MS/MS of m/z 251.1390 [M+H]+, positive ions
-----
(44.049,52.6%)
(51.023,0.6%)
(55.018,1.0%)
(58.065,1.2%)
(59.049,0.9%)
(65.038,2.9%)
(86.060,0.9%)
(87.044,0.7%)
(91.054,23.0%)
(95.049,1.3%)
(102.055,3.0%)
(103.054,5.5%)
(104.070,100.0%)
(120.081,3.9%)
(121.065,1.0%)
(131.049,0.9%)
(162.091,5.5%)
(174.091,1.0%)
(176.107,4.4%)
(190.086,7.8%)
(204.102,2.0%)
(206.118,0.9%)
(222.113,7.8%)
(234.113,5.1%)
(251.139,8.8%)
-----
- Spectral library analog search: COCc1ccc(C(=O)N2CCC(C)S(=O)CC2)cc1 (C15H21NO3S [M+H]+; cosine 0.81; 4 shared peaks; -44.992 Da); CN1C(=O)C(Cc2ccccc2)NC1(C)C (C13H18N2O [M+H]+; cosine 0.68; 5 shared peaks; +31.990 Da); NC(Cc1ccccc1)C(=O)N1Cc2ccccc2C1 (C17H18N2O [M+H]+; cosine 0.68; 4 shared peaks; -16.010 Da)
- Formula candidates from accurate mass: C13H18N2O3 (-0.1 ppm), C8H19ClN6O (+3.3 ppm), C7H19N6O2P (+4.1 ppm); 5 CHNOPSFCl formulas within 5 ppm
- Deduce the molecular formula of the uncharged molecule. C13H18N2O3
- Identify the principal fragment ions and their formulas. 234.113 C13H16NO3+, 222.113 C12H16NO3+, 190.086 C11H12NO2+, 162.091 C10H12NO+, 104.070 C4H10NO2+, 103.054 C8H7+, 91.054 C7H7+, 44.049 C2H6N+
- NEUTRAL_LOSSES: H3N (ammonia) to 234.113
- Which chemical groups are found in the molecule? ester, amide, methoxy, primary amine, benzene ring
- Structure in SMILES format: COC(=O)C(C)NC(=O)C(CN)c1ccccc1
- Which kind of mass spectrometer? Orbitrap ID-X, MSn scans merged into one pseudo-MS2
- CE: NCE 20/30/40/60 merged
